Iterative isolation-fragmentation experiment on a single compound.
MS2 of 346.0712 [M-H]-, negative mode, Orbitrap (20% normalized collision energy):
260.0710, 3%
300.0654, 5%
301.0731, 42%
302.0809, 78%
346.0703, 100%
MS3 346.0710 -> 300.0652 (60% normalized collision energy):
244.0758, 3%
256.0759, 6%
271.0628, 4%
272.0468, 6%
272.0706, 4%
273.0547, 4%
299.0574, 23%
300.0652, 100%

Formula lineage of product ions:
C20H12NO5- -(CH2O2)-> C19H10NO3-
1. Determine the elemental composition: C20H13NO5
2. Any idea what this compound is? 5-Aminofluorescein
3. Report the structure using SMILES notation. Nc1ccc2c(c1)C(=O)OC21c2ccc(O)cc2Oc2cc(O)ccc21
